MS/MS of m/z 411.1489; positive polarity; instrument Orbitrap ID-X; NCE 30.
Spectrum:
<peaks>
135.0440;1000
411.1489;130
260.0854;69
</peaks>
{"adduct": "[M+H]+", "formula": "C21H22N4O3S", "smiles": "CCn1c(CNC(=O)c2ccc(OC)cc2)nnc1SCC(=O)c1ccccc1"}
